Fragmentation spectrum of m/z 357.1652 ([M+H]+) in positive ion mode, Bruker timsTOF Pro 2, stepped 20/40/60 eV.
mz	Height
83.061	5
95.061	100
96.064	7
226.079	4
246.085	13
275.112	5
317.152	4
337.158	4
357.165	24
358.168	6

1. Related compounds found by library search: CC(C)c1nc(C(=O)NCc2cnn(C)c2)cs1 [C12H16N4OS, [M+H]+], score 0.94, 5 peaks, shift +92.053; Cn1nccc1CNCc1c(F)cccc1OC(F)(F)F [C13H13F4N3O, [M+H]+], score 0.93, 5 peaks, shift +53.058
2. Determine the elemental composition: C15H19F3N6O
3. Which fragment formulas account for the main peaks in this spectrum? 337.158 C15H19F2N6O+; 317.152 C15H18FN6O+; 275.112 C11H14F3N4O+; 246.085 C10H11F3N3O+; 226.079 C10H10F2N3O+; 95.061 C5H7N2+; 83.061 C4H7N2+
4. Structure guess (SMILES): Cn1cc(CNC(=O)NCC2CCc3nc(C(F)(F)F)cn3C2)cn1
